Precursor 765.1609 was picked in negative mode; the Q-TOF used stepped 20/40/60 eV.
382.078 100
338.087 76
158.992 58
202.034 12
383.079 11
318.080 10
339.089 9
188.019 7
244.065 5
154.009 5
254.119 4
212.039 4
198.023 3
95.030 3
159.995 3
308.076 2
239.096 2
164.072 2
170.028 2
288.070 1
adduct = [2M-H]-
formula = C17H18FNO6S
groups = carboxylic acid, methoxy, sulfonamide, benzene ring, aryl fluoride
smiles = COc1ccc(CN(C)S(=O)(=O)c2ccc(F)c(C(=O)O)c2)cc1OC
